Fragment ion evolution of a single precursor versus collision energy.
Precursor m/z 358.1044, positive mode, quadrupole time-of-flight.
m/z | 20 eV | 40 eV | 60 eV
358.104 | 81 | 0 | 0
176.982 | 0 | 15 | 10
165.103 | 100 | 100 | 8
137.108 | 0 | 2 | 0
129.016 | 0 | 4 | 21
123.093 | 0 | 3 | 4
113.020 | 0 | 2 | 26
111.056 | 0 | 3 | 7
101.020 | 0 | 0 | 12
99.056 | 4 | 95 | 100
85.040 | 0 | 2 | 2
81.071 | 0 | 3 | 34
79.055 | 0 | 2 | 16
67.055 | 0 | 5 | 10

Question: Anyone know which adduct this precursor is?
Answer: [M+H]+
Question: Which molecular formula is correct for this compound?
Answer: C15H17F2N3O3S
Question: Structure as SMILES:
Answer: c1(CC2CCC(NS(=O)(=O)c3ccc(F)cc3F)C2)nnc(C)o1
Question: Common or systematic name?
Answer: 2,4-difluoro-N-[(1S,3R)-3-[(5-methyl-1,3,4-oxadiazol-2-yl)methyl]cyclopentyl]benzene-1-sulfonamide
